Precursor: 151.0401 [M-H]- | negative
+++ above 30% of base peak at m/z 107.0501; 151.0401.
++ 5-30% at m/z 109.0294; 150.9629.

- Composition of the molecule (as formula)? C8H8O3
- Determine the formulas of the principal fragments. 107.0501 C7H7O-
- Mass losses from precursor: CO2 (carbon dioxide) to 107.0501
- What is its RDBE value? 5
- How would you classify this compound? Benzene and substituted derivatives
- Which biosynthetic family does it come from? Shikimates and Phenylpropanoids > Phenylpropanoids (C6-C3)
- Which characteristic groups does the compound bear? carboxylic acid; alcohol; benzene ring
- What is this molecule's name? mandelic acid
- Annotated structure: O=C(O)C(O)c1ccccc1
- Which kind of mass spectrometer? Orbitrap ID-X
- Energy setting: NCE 20%
